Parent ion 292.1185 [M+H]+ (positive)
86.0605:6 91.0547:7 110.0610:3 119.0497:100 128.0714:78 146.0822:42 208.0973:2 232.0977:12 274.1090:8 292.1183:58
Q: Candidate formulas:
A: C15H17NO5 (+1.9 ppm), C12H18FNO6 (-2.0 ppm), C13H22FNOS2 (-5.0 ppm), C10H17F4NO4 (+6.4 ppm); 28 CHNOPSFCl formulas within 10 ppm
Q: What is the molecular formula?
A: C15H17NO5
Q: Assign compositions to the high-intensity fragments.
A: 146.0822 C6H12NO3+, 128.0714 C6H10NO2+, 119.0497 C8H7O+
Q: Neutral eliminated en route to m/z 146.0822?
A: C9H6O2
Q: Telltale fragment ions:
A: 91.0547 = benzyl/tropylium
Q: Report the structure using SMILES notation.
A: O=C(O)CC1CN(C(=O)C2COc3ccccc32)CCO1
Q: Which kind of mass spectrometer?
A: Bruker timsTOF Pro 2
Q: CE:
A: 20 eV
Q: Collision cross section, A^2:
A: 162.6
